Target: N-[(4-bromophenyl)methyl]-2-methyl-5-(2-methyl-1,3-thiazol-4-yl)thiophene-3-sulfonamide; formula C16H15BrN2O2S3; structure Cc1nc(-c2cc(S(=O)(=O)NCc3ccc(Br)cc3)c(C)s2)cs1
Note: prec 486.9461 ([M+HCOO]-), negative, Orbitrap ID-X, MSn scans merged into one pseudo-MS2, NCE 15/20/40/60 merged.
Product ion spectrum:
63.9622	8
64.9700	100
78.9188	6
152.9836	3
194.0099	17
245.9226	9
440.9409	34
